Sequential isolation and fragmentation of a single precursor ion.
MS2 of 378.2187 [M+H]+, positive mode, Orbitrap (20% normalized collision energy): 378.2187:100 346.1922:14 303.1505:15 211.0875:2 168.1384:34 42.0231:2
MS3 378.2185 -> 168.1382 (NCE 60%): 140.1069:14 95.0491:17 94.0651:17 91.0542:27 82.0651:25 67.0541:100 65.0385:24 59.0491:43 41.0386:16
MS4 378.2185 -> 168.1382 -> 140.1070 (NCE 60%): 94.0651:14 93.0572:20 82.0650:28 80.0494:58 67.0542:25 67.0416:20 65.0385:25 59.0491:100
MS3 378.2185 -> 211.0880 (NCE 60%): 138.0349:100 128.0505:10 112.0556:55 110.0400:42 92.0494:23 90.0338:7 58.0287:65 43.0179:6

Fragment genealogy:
C20H29FN3O3+ -(C10H11FN2O2)-> C10H18NO+ -(C2H4)-> C8H14NO+
C20H29FN3O3+ -(C10H17NO)-> C10H12FN2O2+
Write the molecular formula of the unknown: C20H28FN3O3
What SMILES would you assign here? COCCN1C2CCC1CC(N(C)C(=O)c1ccc(NC(C)=O)c(F)c1)C2
